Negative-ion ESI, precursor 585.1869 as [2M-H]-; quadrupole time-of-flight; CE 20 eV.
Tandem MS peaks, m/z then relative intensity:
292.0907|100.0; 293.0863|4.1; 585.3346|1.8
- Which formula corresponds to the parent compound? C14H13F2N3O2
